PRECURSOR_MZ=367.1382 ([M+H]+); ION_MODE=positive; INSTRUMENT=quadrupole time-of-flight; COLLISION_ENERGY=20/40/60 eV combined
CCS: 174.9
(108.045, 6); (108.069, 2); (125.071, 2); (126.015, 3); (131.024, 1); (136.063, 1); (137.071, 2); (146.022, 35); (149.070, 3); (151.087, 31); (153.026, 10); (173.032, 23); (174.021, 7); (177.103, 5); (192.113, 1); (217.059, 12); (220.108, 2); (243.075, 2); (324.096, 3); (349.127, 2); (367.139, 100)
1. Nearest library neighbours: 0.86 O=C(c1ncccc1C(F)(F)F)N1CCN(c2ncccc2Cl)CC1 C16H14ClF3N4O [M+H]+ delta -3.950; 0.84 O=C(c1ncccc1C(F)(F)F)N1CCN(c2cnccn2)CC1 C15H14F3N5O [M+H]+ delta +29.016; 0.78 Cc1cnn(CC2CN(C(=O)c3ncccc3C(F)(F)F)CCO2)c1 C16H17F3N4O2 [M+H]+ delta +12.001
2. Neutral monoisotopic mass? 366.1304
3. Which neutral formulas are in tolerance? C17H17F3N4O2 (+1.5 ppm), C15H22F3N2O3P (-3.0 ppm), C11H22N6O6S (-3.4 ppm), C20H16F2N4O (+4.7 ppm); 101 CHNOPSFCl formulas within 10 ppm
4. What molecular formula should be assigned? C17H17F3N4O2
5. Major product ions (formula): 217.059 C9H8F3N2O+, 173.032 C7H4F3N2+, 153.026 C7H3F2N2+, 151.087 C8H11N2O+, 146.022 C6H3F3N+
6. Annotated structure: COc1ccnc(N2CCN(C(=O)c3ncccc3C(F)(F)F)CC2)c1
7. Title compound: 1-(4-methoxypyridin-2-yl)-4-[3-(trifluoromethyl)pyridine-2-carbonyl]piperazine
